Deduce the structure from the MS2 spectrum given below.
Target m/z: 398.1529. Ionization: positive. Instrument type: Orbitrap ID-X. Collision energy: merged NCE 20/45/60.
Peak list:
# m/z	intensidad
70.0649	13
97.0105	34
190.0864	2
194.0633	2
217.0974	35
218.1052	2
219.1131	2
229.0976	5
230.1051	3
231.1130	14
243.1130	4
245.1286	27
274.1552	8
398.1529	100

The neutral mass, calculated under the [M+H]+ assumption, is 398.1529 - 1.0073 = 397.1456 Da.
Tolerance 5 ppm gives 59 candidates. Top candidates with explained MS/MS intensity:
C11H21F2N9O3S 0.0 ppm, 100%
C21H23N3O3S -1.0 ppm, 100%
C12H25FN7O3PS -1.3 ppm, 100%
C15H24N7O2PS +1.6 ppm, 100%
C14H20FN9O2S +2.9 ppm, 100%
Parsimony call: C21H23N3O3S (-1.0 ppm, RDBE 12) beats C11H21F2N9O3S, which covers the fragments equally but needs more heteroatom kinds.
The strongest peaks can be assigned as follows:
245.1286 C14H17N2O2+, loss of C7H7NOS
231.1130 C13H15N2O2+, loss of C8H9NOS
217.0974 C12H13N2O2+, loss of C9H11NOS
97.0105 C5H5S+, loss of C16H19N3O3
70.0649 C4H8N+, loss of C17H16N2O3S
Cleaved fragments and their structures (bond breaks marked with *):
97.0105 *Cc1cccs1
Everything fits 1-[2-(3,4-dimethoxyphenyl)-7,8-dihydro-4H-pyrazolo[1,5-a][1,4]diazepin-5(6H)-yl]-2-(2-thienyl)-1-ethanone, C21H23N3O3S, SMILES COc1ccc(-c2cc3n(n2)CCCN(C(=O)Cc2cccs2)C3)cc1OC.
